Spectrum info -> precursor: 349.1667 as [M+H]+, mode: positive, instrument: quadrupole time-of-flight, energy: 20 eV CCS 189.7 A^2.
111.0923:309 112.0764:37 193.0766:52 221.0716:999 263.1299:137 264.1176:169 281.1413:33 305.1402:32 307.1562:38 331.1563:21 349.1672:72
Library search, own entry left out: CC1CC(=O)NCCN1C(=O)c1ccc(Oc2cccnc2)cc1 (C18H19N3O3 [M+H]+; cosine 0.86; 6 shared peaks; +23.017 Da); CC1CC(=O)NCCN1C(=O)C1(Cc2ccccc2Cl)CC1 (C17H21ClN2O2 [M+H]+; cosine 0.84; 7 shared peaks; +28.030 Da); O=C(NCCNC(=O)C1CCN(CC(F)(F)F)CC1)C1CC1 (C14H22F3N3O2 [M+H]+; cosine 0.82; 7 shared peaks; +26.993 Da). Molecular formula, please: C20H20N4O2. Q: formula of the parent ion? C20H21N4O2+. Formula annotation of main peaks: 307.1562 C18H19N4O+; 263.1299 C16H15N4+; 221.0716 C14H9N2O+; 193.0766 C13H9N2+; 111.0923 C6H11N2+. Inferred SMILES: CC1CC(=O)NCCN1C(=O)c1cccc(Nc2ccc(C#N)cc2)c1.
